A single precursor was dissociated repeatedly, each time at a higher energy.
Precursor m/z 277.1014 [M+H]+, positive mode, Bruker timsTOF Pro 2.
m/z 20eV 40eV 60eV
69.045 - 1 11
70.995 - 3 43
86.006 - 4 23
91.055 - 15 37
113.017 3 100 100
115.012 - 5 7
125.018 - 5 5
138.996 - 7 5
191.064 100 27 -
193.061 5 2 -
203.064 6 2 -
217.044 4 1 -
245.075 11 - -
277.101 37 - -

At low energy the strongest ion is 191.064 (C10H11N2S+), but at high energy 113.017 (C4H5N2S+) outgrows it.
{"formula": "C14H16N2O2S", "smiles": "COCCC(=O)Nc1nc(Cc2ccccc2)cs1"}
